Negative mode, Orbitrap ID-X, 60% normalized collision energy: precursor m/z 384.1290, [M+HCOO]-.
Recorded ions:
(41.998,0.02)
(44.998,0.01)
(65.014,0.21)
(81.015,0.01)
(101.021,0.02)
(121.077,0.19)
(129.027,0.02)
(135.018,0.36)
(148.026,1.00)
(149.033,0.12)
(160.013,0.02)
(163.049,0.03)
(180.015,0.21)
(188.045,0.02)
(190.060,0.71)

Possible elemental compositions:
C15H16F3N5O (+0.3 ppm), C10H22FN7OS2 (-1.0 ppm), C12H18ClN9O (-4.4 ppm), C12H17N7O5 (+5.0 ppm); 25 CHNOPSFCl formulas within 5 ppm
Elemental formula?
C15H16F3N5O
Note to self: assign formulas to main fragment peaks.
190.060 C7H7F3N3-, 149.033 C5H4F3N2-, 135.018 C4H2F3N2-, 121.077 C7H9N2-, 65.014 C3HN2-
The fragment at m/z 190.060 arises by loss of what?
C9H10N2O3
Anything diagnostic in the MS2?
41.998 = cyanate
Can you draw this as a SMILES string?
Cc1cc(NC(=O)N2CCn3nc(C(F)(F)F)cc3C2)cc(C)n1
